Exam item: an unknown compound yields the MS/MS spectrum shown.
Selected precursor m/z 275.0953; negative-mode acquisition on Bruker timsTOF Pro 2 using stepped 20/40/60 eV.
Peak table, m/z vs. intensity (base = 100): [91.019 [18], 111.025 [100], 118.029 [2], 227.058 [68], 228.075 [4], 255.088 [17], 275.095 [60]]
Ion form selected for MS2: [M-H]-
Give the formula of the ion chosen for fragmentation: C13H12FN4O2-
Product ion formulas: 255.088 C13H11N4O2-; 227.058 C11H7N4O2-; 111.025 C6H4FO-; 91.019 C6H3O-
Which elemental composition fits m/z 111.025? C6H4FO-
Which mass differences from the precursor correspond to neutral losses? FH (hydrogen fluoride) to 255.088
Formula: C13H13FN4O2
Structure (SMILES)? c1cc(O)c(C(=O)Nc2nnc3n2CCCC3)c(F)c1
